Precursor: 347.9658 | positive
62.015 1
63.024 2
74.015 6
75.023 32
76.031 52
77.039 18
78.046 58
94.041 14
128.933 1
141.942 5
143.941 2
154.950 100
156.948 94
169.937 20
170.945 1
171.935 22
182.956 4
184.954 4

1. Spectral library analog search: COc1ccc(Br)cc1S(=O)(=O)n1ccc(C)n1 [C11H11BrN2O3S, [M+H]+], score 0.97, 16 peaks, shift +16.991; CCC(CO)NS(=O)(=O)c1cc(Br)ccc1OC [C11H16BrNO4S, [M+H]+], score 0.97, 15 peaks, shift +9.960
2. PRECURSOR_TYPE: [M+H]+
3. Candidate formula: C10H10BrN3O4S
4. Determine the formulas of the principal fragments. 154.950 C6H4Br+, 78.046 C6H6+, 77.039 C6H5+, 76.031 C6H4+, 75.023 C6H3+
5. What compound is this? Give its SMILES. COc1ccc(Br)cc1S(=O)(=O)Nc1noc(C)n1
6. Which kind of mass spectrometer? Bruker timsTOF Pro 2
7. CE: 60 eV
8. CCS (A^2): 165.4
